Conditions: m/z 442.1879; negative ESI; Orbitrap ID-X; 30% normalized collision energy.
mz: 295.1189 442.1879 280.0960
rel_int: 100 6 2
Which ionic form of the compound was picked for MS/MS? [M-H]-
Formula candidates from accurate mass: C25H25N5O3 (-1.3 ppm), C15H31FN5O7P (+1.5 ppm), C20H25F4N5O2 (+1.7 ppm), C17H27ClFN9O2 (-1.9 ppm), C18H30F4N3O3P (-2.1 ppm); 67 CHNOPSFCl formulas within 5 ppm
Formula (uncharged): C25H25N5O3
Molecular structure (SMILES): COc1ccc(-c2cc3nc4c(c(=O)n3[nH]2)CCN(C(=O)Nc2ccc(C)cc2C)C4)cc1
